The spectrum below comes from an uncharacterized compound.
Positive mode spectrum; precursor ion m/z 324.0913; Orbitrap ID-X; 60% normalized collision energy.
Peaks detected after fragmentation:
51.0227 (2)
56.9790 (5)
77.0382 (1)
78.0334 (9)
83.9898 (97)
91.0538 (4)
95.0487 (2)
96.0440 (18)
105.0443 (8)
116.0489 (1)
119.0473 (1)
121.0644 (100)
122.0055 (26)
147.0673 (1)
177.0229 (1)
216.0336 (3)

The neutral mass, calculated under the [M+H]+ assumption, is 324.0913 - 1.0073 = 323.0840 Da.
formula_candidates=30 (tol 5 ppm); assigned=C16H13N5OS; error=-0.2 ppm; rdbe=13
Peak-by-peak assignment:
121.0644 C8H9O+, loss of C8H5N5S; methoxybenzyl
91.0538 C7H7+, loss of C9H7N5OS; benzyl/tropylium
78.0334 C5H4N+, loss of C11H10N4OS
Annotation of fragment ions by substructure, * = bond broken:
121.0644 *Cc1ccc(OC)cc1
91.0538 *Cc1ccc(*)cc1
78.0334 *c1ccccn1
The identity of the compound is COc1ccc(Cc2nnc3sc(-c4ccccn4)nn23)cc1, formula C16H13N5OS.
